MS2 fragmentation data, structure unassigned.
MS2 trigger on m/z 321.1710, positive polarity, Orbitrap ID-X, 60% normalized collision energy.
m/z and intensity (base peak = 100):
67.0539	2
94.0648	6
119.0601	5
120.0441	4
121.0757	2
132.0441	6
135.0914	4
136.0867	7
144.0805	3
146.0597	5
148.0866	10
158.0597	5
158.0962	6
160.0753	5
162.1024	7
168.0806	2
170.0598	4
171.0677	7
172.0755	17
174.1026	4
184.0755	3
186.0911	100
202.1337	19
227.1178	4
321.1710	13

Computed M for [M+H]+: 321.1710 - 1.0073 = 320.1637
For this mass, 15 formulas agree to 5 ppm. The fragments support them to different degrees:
C19H20N4O 0.0 ppm, 100%
C9H18F2N10O +1.3 ppm, 93%
C16H21FN4O2 -3.5 ppm, 100%
Parsimony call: C19H20N4O (0.0 ppm, RDBE 12) beats C16H21FN4O2, which covers the fragments equally but needs more heteroatom kinds.
Fragment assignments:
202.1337 C12H16N3+, loss of C7H5NO
186.0911 C12H12NO+, loss of C7H9N3
172.0755 C11H10NO+, loss of C8H11N3
171.0677 C11H9NO+, loss of C8H12N3
162.1024 C9H12N3+, loss of C10H9NO
148.0866 C8H10N3+, loss of C11H11NO
136.0867 C7H10N3+, loss of C12H11NO
Structure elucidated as c1ccc2oc(C3CCCN(c4ccnc(C5CC5)n4)C3)nc2c1; its formula is C19H20N4O.
